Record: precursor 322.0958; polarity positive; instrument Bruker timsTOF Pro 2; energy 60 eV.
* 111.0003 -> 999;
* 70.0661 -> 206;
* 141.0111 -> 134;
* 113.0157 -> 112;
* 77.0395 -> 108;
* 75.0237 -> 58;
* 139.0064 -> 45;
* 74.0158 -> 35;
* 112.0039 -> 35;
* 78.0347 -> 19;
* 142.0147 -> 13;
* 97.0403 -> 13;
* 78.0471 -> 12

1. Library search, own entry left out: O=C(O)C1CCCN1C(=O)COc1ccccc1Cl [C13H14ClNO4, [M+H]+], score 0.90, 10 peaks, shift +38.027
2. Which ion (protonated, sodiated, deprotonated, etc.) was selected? [M+H]+
3. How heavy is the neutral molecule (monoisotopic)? 321.0880
4. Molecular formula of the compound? C15H16ClN3O3
5. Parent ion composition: C15H17ClN3O3+
6. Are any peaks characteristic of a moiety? 77.0395 = phenyl; 70.0661 = pyrrolinium (proline/pyrrolidine immonium)
7. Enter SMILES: O=C(CCOc1cccc(Cl)c1)N1CCCC1c1ncon1
8. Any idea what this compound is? 3-(3-chlorophenoxy)-1-[2-(1,2,4-oxadiazol-3-yl)pyrrolidin-1-yl]propan-1-one
